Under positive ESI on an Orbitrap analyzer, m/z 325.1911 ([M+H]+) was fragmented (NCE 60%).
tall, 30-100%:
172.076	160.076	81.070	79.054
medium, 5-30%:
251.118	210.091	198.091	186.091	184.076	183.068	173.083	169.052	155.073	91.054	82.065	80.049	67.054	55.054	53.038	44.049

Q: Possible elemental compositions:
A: C20H24N2O2 (+0.1 ppm), C12H28N4O4S (+2.2 ppm), C15H25ClN6 (+2.8 ppm), C17H25FN2O3 (-3.4 ppm), C18H29O3P (-5.0 ppm); 14 CHNOPSFCl formulas within 5 ppm
Q: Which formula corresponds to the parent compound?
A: C20H24N2O2
Q: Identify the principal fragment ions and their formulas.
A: 184.076 C12H10NO+, 172.076 C11H10NO+, 160.076 C10H10NO+, 81.070 C6H9+, 79.054 C6H7+
Q: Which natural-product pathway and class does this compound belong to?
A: Alkaloids > Tryptophan alkaloids
Q: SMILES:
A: C1C2CCN(CC2C=C)C1C(O)c1ccnc2ccc(OC)cc12
Q: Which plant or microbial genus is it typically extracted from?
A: Cinchona
